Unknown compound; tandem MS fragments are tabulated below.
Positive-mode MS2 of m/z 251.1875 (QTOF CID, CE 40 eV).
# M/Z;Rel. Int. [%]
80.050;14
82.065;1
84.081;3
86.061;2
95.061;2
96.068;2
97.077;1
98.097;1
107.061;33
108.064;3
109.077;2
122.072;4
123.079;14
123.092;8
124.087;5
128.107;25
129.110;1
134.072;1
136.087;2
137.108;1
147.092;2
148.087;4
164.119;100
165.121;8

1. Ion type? [M+H]+
2. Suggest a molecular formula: C13H22N4O
3. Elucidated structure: Cc1cnc(C)c(NC(C)CN2CCOCC2)n1
